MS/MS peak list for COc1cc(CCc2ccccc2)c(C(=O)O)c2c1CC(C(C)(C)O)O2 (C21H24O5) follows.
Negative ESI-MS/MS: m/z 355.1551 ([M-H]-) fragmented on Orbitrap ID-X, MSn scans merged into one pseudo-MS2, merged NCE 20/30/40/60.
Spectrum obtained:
107.0502 80
133.0295 25
134.0373 18
135.0451 74
146.0372 14
149.0608 10
174.0684 11
189.0918 16
207.1020 66
226.0992 35
237.0912 23
241.1227 46
253.1223 43
293.1532 65
311.1635 100
355.1524 61
